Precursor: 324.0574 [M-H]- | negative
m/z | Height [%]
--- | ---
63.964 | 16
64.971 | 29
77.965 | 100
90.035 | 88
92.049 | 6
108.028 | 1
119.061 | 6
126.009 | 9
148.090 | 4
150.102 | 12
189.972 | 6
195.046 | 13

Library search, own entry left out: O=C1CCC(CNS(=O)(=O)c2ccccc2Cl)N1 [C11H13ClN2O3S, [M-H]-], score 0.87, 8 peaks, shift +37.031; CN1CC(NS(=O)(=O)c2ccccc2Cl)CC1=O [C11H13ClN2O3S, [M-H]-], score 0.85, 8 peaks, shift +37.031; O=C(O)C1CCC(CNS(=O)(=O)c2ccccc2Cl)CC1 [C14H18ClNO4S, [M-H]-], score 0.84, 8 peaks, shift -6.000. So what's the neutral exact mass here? 325.0652. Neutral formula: C14H16ClN3O2S. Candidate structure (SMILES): Cc1cn2c(n1)CCC(NS(=O)(=O)c1ccccc1Cl)C2. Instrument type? Bruker timsTOF Pro 2. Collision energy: 60 eV. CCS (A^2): 173.4.
